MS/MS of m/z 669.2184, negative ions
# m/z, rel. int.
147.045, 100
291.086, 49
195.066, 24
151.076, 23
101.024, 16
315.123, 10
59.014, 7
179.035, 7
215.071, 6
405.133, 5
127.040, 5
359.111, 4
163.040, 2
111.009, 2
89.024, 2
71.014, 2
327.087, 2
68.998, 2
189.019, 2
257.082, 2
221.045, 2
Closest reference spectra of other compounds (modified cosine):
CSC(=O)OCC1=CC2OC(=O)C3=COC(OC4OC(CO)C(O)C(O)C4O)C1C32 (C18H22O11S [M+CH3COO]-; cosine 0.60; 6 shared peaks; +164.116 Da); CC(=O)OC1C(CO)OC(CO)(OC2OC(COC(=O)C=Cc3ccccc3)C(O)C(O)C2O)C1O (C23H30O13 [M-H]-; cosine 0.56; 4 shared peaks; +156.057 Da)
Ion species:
[M-H]-
What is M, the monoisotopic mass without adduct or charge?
670.2262
Which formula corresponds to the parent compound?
C34H38O14
Sum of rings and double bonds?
16
Structural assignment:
COC(=O)C1=COC(OC2OC(CO)C(O)C(O)C2O)C(=CCOC(=O)C=Cc2ccccc2)C1CC(=O)OCCc1ccc(O)cc1
Instrument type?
Orbitrap ID-X
Energy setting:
30% (normalized)
